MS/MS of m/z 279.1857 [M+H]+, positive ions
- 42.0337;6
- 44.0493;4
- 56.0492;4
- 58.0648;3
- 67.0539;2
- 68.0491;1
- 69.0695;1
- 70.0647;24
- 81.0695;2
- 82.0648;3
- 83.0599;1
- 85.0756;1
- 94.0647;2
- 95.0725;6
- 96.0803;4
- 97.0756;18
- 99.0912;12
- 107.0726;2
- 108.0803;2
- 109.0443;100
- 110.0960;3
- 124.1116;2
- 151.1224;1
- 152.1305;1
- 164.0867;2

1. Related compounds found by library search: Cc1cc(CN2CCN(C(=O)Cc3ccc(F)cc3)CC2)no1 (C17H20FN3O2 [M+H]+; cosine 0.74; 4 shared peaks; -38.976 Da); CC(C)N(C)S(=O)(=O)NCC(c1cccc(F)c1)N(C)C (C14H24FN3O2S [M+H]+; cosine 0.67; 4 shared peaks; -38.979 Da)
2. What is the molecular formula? C16H23FN2O
3. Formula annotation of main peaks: 109.0443 C7H6F+, 99.0912 C5H11N2+, 97.0756 C5H9N2+, 95.0725 C6H9N+, 70.0647 C4H8N+
4. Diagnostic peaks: 109.0443 = fluorobenzyl
5. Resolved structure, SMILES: OC(CN1CCN(Cc2ccccc2F)CC1)C1CC1
6. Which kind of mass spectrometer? Orbitrap ID-X
7. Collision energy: NCE 60%
